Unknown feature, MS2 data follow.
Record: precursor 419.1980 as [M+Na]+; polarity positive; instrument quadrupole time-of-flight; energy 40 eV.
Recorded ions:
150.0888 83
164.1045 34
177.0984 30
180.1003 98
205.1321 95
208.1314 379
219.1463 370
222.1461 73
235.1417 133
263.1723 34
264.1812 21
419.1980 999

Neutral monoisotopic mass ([M+Na]+): 419.1980 - 22.9892 = 396.2088 Da
72 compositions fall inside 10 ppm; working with C20H32N2O4S (+1.3 ppm; RDBE 6).
The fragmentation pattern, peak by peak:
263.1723 C13H24N2NaO2+, loss of C7H8O2S
235.1417 C11H20N2NaO2+, loss of C9H12O2S
222.1461 C11H21NNaO2+, loss of C9H11NO2S
219.1463 C11H20N2NaO+, loss of C9H12O3S
208.1314 C10H19NNaO2+, loss of C10H13NO2S
205.1321 C10H18N2NaO+, loss of C10H14O3S
180.1003 C8H15NNaO2+, loss of C12H17NO2S
164.1045 C8H15NNaO+, loss of C12H17NO3S
150.0888 C7H13NNaO+, loss of C13H19NO3S
Fragmentation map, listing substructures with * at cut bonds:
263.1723 *N1CCC(C(=O)NC(COCC)C(C)C)CC1
235.1417 *OCC(NC(=O)C1CCN(*)CC1)C(C)C
219.1463 *CC(NC(=O)C1CCN(*)CC1)C(C)C
205.1321 *C(NC(=O)C1CCN(*)CC1)C(C)C
The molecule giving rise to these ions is CCOCC(NC(=O)C1CCN(S(=O)(=O)Cc2ccccc2)CC1)C(C)C (C20H32N2O4S).
